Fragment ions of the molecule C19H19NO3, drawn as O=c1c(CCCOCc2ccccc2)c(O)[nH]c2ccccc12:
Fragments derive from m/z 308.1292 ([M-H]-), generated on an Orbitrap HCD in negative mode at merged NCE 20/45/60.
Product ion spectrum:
```
> [308.1286, 100]
> [200.0708, 46]
> [172.0396, 24]
> [107.0496, 24]
> [144.0448, 3]
```
